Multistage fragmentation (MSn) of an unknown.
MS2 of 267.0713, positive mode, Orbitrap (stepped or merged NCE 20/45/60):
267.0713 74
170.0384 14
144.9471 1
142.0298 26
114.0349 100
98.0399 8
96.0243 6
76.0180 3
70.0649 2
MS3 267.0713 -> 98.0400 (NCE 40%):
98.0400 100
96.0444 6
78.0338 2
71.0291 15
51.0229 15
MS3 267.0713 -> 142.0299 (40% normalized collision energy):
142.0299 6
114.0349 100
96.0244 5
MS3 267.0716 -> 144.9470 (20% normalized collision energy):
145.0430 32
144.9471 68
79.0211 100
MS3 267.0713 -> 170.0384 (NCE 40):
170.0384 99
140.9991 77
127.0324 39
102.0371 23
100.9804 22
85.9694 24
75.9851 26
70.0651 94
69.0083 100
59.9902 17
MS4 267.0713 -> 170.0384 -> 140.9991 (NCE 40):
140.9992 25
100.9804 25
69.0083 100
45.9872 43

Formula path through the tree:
C11H12FN4OS+ -(C6H7N3OS)-> C5H5FN+
C11H12FN4OS+ -(C5H4FN)-> C6H8N3OS+ -(C2H5)-> C4H3N3OS+
adduct: [M+H]+
formula: C11H11FN4OS
smiles: CCCc1nnc(NC(=O)c2ccc(F)cn2)s1
